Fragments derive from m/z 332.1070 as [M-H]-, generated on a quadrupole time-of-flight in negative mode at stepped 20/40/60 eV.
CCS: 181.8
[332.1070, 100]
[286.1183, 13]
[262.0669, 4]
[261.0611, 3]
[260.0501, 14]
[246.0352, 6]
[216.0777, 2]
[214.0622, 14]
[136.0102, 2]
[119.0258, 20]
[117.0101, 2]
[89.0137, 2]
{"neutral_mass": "333.1147", "formula": "C16H19N3O3S", "fragments": "260.0501 C12H10N3O2S-; 214.0622 C11H8N3O2-; 119.0258 C6H3N2O-", "smiles": "CSc1[nH]c(=O)c(C(=O)NC2C3CCOC3C2(C)C)cc1C#N"}
